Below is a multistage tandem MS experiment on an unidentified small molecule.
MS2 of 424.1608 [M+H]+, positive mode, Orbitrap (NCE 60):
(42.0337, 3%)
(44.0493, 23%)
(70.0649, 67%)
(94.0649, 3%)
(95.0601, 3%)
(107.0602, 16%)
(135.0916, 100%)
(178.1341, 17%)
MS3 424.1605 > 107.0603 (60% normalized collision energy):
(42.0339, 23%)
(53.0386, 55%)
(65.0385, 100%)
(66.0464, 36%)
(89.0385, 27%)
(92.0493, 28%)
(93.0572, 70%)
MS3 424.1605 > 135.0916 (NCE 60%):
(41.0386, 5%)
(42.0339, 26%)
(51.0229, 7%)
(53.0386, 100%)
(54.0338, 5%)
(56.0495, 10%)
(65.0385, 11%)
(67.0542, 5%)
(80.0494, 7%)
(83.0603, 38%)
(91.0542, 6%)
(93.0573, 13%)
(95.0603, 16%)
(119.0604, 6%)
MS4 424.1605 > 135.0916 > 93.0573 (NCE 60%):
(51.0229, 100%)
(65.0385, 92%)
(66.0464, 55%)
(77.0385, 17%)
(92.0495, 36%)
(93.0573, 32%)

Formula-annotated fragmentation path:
C22H23FN5OS+ -(C16H16FN3OS)-> C6H7N2+
C22H23FN5OS+ -(C14H12FN3OS)-> C8H11N2+ -(C2H4N)-> C6H7N+
{"formula": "C22H22FN5OS", "smiles": "Cc1[nH]ncc1C1CCN(Cc2nc3cc(-c4ccc(F)cc4)sc3c(=O)[nH]2)CC1"}
